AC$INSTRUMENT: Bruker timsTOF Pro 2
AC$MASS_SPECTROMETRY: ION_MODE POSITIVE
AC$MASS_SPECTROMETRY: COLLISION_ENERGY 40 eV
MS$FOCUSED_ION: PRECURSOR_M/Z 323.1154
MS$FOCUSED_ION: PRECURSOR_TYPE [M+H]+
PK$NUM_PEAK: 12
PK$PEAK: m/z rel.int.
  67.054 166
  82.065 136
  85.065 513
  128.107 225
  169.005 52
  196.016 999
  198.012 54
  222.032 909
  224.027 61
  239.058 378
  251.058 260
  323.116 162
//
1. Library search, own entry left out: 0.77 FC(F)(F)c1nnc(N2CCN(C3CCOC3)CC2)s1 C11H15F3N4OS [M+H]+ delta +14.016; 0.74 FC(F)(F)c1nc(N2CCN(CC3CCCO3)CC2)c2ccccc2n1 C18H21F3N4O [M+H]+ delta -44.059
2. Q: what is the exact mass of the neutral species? 322.1075
3. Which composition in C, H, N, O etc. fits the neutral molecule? C12H17F3N4OS
4. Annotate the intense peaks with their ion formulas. 251.058 C8H10F3N4S+; 239.058 C7H10F3N4S+; 222.032 C7H7F3N3S+; 196.016 C5H5F3N3S+; 85.065 C5H9O+
5. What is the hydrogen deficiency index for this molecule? 5
6. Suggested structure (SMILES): c1(C(F)(F)F)nnc(N2CCN(CC3CCCO3)CC2)s1
7. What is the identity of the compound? 1-[(oxolan-2-yl)methyl]-4-[5-(trifluoromethyl)-1,3,4-thiadiazol-2-yl]piperazine
